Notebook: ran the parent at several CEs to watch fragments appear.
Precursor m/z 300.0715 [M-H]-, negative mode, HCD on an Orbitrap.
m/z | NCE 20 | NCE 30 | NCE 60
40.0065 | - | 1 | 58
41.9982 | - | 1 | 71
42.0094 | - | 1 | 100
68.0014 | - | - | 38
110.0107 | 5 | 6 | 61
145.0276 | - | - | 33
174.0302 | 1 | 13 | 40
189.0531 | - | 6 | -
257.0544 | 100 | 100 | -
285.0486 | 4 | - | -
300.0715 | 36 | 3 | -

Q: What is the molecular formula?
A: C11H10F3N5O2
Q: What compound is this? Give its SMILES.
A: COC(C(=O)Nc1nn[nH]n1)c1ccccc1C(F)(F)F
